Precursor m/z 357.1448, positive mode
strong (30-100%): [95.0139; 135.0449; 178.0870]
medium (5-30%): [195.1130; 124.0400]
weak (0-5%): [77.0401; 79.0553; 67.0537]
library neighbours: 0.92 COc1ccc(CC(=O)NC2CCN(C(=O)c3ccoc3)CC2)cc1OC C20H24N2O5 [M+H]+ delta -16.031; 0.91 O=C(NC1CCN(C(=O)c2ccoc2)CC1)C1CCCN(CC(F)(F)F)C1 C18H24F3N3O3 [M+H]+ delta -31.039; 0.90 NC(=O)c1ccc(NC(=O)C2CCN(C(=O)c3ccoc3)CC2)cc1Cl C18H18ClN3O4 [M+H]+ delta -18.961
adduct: [M+H]+
formula: C19H20N2O5
precursor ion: C19H21N2O5+
fragments: 178.0870 C10H12NO2+, 135.0449 C8H7O2+, 95.0139 C5H3O2+
diagnostic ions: 135.0449 = methylenedioxybenzyl or methoxybenzoyl; 77.0401 = phenyl
groups: amide; benzene ring; piperidine; furan
smiles: O=C(Cc1ccc2c(c1)OCO2)NC1CCN(C(=O)c2ccoc2)CC1
instrument: Bruker timsTOF Pro 2
collision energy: 40 eV
ccs: 182.5
